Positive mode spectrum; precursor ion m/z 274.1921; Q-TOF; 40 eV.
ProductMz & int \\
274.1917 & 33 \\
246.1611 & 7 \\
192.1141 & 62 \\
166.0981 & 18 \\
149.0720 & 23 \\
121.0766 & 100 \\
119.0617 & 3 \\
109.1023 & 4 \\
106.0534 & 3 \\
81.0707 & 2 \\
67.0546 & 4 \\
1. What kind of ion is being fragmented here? [M+H]+
2. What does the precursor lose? C2H4 (ethylene) to 246.1611
3. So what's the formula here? C16H23N3O
4. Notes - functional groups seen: amide, imidazole
5. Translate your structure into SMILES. C1c2nccn2CCC1C(=O)NC1CCC12CCCC2
